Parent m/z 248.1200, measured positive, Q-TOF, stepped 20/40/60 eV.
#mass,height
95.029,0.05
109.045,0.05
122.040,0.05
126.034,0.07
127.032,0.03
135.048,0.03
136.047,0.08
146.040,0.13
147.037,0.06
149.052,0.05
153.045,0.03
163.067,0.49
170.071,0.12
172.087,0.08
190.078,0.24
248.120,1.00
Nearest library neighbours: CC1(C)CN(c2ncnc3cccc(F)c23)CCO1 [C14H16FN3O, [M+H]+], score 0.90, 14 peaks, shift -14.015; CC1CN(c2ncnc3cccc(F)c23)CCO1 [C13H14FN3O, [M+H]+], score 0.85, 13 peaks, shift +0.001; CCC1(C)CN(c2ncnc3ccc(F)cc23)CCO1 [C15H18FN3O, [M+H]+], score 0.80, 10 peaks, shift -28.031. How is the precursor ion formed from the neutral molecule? [M+H]+. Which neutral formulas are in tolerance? C10H15F2N3O2 (-2.1 ppm), C13H14FN3O (+2.6 ppm), C6H11F2N9 (+8.8 ppm), C8H17N5O2S (+9.8 ppm); 12 CHNOPSFCl formulas within 10 ppm. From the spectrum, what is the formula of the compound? C13H14FN3O. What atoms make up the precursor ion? C13H15FN3O+. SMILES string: CC1COCCN1c1ncnc2cccc(F)c12.
